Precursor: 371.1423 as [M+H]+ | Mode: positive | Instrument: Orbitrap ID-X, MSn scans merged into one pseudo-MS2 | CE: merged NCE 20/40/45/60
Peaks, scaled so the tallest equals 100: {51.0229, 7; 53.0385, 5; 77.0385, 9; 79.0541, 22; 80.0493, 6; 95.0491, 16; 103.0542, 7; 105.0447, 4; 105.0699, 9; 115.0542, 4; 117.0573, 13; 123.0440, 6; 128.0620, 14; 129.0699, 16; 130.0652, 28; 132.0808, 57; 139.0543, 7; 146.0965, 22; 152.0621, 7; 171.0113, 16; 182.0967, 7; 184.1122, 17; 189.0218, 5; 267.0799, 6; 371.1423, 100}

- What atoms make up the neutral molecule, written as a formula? C20H22N2O3S
- Note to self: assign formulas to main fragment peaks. 184.1122 C13H14N+; 171.0113 C7H7O3S+; 146.0965 C10H12N+; 132.0808 C9H10N+; 130.0652 C9H8N+; 129.0699 C10H9+; 95.0491 C6H7O+; 79.0541 C6H7+
- The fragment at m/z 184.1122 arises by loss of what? C7H9NO3S
- Molecular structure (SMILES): O=S(=O)(NCC#CCN1CCc2ccccc2C1)c1ccccc1OC
